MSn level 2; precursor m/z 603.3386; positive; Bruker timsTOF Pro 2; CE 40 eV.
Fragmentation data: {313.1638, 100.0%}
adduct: [2M+Na]+
neutral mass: 290.1743
formula: C15H22N4O2
